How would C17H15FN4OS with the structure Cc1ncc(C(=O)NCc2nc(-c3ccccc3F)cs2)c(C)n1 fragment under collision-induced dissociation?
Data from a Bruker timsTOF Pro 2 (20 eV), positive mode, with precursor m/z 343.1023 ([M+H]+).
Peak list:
135.056 (100%)
192.028 (34%)
209.055 (7%)
302.078 (3%)
343.103 (66%)
CCS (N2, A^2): 179.4
